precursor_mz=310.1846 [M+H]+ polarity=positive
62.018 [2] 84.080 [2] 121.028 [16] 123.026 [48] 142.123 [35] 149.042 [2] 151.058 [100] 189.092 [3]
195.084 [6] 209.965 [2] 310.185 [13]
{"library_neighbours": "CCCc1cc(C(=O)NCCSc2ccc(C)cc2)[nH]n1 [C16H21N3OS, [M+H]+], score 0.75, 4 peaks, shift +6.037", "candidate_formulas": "C14H28FNO3S (-0.2 ppm), C12H22F3N5O (-1.0 ppm), C10H27N7S2 (+1.3 ppm), C17H27NO2S (+3.5 ppm), C9H23N7O5 (+4.1 ppm); 8 CHNOPSFCl formulas within 5 ppm", "formula": "C17H27NO2S", "precursor_ion": "C17H28NO2S+", "fragments": "195.084 C11H15OS+, 151.058 C9H11S+, 142.123 C8H16NO+, 123.026 C7H7S+", "smiles": "Cc1ccc(SCCOCCN2CC(C)OC(C)C2)cc1", "name": "2-(2,6-dimethyl-4-morpholinyl)ethyl 2-[(4-methylphenyl)sulfanyl]ethyl ether", "instrument": "Orbitrap ID-X", "collision_energy": "NCE 30"}
